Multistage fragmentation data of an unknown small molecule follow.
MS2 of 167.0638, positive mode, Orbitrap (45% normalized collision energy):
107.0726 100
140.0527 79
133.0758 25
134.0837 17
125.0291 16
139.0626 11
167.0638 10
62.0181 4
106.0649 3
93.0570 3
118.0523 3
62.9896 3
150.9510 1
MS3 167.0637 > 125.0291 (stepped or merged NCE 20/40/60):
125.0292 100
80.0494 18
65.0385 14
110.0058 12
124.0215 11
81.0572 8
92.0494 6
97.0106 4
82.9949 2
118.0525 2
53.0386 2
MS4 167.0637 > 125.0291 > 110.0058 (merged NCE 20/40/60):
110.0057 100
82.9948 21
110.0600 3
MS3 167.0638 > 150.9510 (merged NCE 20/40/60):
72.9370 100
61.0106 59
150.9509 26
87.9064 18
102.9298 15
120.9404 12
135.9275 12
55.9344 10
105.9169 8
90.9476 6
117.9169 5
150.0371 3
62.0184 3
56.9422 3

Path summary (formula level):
C8H11N2S+ -(C2H4N)-> C6H7NS+ -(CH3)-> C5H4NS+
Adduct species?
[M+H]+
Which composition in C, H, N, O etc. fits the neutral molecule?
C8H10N2S
Class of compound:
Pyridines and derivatives
Annotated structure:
CCc1cc(C(=N)S)ccn1
Record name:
ethionamide
